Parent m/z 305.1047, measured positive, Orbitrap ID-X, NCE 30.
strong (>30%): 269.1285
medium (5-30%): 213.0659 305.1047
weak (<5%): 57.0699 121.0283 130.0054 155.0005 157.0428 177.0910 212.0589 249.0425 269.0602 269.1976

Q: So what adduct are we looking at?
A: [M+H]+
Q: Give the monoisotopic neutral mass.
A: 304.0979
Q: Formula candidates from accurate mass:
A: C15H17N2O3P (-0.8 ppm), C16H17ClN2O2 (-1.4 ppm), C14H21FO2S2 (+2.4 ppm), C9H14ClFN8O (+3.7 ppm), C8H14FN8O2P (+4.2 ppm); 24 CHNOPSFCl formulas within 5 ppm
Q: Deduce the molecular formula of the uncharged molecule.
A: C16H17ClN2O2
Q: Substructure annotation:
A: amide, benzene ring, pyridine, aryl chloride
Q: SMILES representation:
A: CCCCOc1cccc(C(=O)Nc2cccnc2Cl)c1
